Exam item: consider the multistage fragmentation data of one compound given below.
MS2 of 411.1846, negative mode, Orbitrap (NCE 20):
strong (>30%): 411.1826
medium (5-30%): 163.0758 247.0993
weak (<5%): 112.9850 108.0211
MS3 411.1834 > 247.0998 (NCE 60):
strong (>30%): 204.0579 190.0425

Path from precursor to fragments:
C24H28ClN2O2- -(C10H12O2)-> C14H16ClN2-
Selected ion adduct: [M-H]-. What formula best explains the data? C24H29ClN2O2. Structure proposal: c1ccc(OCCNC(C)(C)Cc2c[nH]c3ccc(Cl)cc23)c(OCC2CC2)c1.
